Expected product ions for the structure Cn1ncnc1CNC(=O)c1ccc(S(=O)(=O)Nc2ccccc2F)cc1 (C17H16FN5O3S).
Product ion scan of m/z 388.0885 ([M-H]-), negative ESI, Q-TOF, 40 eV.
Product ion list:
**weak (up to 5%)** 165.0588	184.0574	211.0680	231.0881	249.0270	305.0402 [C14H10FN2O3S-]
**medium (5 to 30%)** 93.0354	109.0333	110.0415 [C6H5FN-]	185.0648	228.0693	241.0783	304.1197
**strong (over 30%)** 166.0663	186.0724	324.1281	388.0903 [C17H15FN5O3S-]
